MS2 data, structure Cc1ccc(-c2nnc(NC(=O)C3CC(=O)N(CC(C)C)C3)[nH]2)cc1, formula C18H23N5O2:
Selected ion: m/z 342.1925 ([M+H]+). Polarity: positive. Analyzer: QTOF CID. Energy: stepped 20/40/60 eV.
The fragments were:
86.0971,87 [C5H12N+]
133.0767,25
175.0987,335 [C9H11N4+]
187.0987,50 [C10H11N4+]
201.0779,38 [C10H9N4O+]
211.0989,193 [C12H11N4+]
229.1093,361 [C12H13N4O+]
257.1047,1000 [C13H13N4O2+]
342.1937,184 [C18H24N5O2+]
